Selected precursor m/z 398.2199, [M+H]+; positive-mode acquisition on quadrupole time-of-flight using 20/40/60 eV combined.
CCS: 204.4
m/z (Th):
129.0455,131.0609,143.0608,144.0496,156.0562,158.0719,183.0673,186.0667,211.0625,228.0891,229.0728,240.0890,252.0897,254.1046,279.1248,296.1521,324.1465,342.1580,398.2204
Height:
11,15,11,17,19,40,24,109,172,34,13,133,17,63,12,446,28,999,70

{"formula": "C21H27N5O3", "smiles": "CC(C)(C)OC(=O)C(CC(C)C)Nc1nc2c(cnn2-c2ccccc2)c(=O)[nH]1"}
